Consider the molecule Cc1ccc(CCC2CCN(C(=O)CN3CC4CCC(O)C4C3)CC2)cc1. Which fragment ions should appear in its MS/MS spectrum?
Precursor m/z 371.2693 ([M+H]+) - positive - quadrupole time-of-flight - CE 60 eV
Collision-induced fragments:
strong (>30%): 140.1076 [C8H14NO+]
medium (5-30%): 122.0970 [C8H12N+] 81.0703 [C6H9+] 74.0605 79.0546 [C6H7+] 110.0972 [C7H12N+]
weak (<5%): 93.0702 [C7H9+] 77.0392 [C6H5+]
Ion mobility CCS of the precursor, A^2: 205.8
